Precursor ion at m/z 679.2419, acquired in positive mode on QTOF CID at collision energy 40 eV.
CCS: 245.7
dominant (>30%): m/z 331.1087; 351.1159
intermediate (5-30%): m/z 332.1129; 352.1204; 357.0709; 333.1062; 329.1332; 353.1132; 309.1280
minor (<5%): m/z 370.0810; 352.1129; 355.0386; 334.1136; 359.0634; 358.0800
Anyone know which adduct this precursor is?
[2M+Na]+
So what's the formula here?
C15H21FN2O3S
Peak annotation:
331.1087 C15H20N2NaO3S+
